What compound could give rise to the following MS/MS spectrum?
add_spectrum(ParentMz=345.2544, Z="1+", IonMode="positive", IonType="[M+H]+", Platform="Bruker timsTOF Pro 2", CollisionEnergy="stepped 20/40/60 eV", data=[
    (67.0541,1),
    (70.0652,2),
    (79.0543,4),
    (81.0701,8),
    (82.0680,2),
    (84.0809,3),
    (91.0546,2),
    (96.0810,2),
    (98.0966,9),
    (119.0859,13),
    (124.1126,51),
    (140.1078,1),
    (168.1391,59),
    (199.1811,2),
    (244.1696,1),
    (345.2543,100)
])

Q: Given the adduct [M+H]+, what is the neutral mass? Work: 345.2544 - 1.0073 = 344.2471 Da.
10 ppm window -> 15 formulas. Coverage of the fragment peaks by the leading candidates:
C18H33FN2O3 -1.2 ppm, 89%
C21H32N2O2 +2.2 ppm, 99%
C14H29FN8O +6.6 ppm, 99%
C18H36N2O2S -7.6 ppm, 89%
Tied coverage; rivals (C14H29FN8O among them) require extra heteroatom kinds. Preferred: C21H32N2O2, +2.2 ppm, RDBE 7.
Taking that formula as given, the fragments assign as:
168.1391 C10H18NO+, loss of C11H15NO
124.1126 C8H14N+, loss of C13H19NO2
119.0859 C9H11+, loss of C12H22N2O2
98.0966 C6H12N+, loss of C15H21NO2
84.0809 C5H10N+, loss of C16H23NO2; tetrahydropyridinium (piperidine type)
81.0701 C6H9+, loss of C15H24N2O2
79.0543 C6H7+, loss of C15H26N2O2
Likely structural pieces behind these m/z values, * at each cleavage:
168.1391 *C1CCN(C2CCOCC2)CC1
119.0859 *Cc1cc(C)ccc1C
84.0809 *C1CCN(*)CC1
Solution: 2-(2,5-dimethylphenyl)-N-methyl-N-[1-(oxan-4-yl)piperidin-4-yl]acetamide (C21H32N2O2), SMILES C(C(=O)N(C)C1CCN(C2CCOCC2)CC1)c1cc(C)ccc1C.
